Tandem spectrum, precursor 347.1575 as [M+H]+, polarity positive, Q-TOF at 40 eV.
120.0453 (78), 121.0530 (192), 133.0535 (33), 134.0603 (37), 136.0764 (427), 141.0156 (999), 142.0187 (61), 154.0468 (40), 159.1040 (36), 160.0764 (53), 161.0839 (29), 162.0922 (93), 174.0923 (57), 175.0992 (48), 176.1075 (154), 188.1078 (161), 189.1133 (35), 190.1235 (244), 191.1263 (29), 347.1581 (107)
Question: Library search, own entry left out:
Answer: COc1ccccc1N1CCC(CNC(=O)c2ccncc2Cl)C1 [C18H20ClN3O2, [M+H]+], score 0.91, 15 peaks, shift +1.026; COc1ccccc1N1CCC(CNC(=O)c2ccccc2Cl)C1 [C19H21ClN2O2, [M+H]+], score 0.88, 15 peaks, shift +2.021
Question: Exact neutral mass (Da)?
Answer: 346.1493
Question: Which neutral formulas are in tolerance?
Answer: C14H26N4O2S2 (+1.5 ppm), C19H20F2N2O2 (+2.7 ppm), C11H25ClF2N6S (-4.6 ppm), C10H26N4O7S (-5.8 ppm), C11H22N8O3S (-9.6 ppm); 66 CHNOPSFCl formulas within 10 ppm
Question: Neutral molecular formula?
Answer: C19H20F2N2O2
Question: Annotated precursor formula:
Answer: C19H21F2N2O2+
Question: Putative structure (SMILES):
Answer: COc1ccccc1N1CCC(CNC(=O)c2ccc(F)cc2F)C1
Question: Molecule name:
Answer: 2,4-difluoro-N-{[1-(2-methoxyphenyl)pyrrolidin-3-yl]methyl}benzamide
